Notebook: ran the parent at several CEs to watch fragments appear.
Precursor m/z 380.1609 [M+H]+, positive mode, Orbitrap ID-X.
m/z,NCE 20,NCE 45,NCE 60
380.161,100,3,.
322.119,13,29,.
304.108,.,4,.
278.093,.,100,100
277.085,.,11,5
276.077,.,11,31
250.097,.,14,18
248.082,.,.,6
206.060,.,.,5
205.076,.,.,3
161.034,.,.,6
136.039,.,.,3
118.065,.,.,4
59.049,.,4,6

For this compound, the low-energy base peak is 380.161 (C21H22N3O4+) and the high-energy base peak is 278.093 (C16H12N3O2+).
- Give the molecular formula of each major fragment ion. 322.119 C18H16N3O3+; 278.093 C16H12N3O2+; 276.077 C16H10N3O2+; 250.097 C15H12N3O+
- What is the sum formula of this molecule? C21H21N3O4
- SMILES: C#Cc1cccc(Nc2ncnc3cc(OCCOC)c(OCCO)cc23)c1
